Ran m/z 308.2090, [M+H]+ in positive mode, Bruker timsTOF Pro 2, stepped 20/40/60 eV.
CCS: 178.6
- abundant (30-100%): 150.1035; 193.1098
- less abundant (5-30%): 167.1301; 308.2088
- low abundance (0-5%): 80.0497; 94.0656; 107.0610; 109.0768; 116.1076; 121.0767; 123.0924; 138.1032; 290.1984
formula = C15H25N5O2
smiles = Cc1cc(CNC(=O)NCCC2(O)CCC2)nc(N(C)C)n1
name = 1-{[2-(dimethylamino)-6-methylpyrimidin-4-yl]methyl}-3-[2-(1-hydroxycyclobutyl)ethyl]urea
